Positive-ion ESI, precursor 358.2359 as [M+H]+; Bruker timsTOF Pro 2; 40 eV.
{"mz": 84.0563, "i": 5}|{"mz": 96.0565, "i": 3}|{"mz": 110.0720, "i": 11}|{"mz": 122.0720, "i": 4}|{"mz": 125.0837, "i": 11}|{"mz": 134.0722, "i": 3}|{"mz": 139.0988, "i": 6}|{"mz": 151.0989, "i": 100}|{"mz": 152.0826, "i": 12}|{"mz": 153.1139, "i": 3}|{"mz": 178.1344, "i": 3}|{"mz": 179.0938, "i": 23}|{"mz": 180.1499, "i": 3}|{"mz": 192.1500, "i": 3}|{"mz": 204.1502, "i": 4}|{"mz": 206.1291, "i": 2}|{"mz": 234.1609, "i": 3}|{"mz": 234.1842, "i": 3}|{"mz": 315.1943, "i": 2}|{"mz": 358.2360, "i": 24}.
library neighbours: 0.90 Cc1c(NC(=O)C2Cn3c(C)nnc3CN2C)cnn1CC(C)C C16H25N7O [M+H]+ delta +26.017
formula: C18H27N7O
smiles: Cc1nnc2n1CC(C(=O)Nc1cn(C)nc1C1CCCCC1)N(C)C2
